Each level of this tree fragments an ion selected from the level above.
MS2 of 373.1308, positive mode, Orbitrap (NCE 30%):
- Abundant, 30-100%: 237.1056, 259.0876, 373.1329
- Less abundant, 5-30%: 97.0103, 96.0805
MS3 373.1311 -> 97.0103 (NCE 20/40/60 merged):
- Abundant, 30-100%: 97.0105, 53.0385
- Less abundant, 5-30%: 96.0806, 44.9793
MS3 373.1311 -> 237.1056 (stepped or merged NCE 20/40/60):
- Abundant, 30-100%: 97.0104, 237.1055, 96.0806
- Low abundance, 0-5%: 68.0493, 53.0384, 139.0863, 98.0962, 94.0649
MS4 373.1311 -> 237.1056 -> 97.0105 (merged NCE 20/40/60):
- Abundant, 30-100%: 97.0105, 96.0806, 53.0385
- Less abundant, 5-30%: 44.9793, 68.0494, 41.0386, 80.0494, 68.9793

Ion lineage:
C16H22N4NaO3S+ -(C11H17N4NaO3)-> C5H5S+
C16H22N4NaO3S+ -(C4H5N2NaO2)-> C12H17N2OS+ -(C7H12N2O)-> C5H5S+
In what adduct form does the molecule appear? [M+Na]+
What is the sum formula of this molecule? C16H22N4O3S
Best-matching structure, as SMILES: COCc1noc(C2CCCCN2CC(=O)NCc2cccs2)n1
